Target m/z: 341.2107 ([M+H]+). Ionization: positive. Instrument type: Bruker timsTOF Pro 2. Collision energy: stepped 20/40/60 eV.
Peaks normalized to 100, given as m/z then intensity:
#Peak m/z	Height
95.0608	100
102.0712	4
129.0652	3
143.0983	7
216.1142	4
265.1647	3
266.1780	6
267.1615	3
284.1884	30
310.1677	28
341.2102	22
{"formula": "C15H25FN6O2", "smiles": "n1(C)nccc1CN1CC(F)CC1CNC(=O)CCNC(=O)NC"}
